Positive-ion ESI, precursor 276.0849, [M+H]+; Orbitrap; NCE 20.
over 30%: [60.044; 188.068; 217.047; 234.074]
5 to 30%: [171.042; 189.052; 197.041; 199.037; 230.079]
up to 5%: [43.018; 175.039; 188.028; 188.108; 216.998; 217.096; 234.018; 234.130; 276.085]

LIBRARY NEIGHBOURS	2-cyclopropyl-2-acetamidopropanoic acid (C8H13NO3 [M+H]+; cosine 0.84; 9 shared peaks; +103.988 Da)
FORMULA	C12H12F3NO3
FRAGMENTS	234.074 C10H11F3NO2+; 217.047 C10H8F3O2+; 188.068 C9H9F3N+
RDBE	6
NAME	2-acetamido-2-[3-(trifluoromethyl)phenyl]propanoic acid
SMILES	CC(=O)NC(C)(C(=O)O)c1cccc(C(F)(F)F)c1
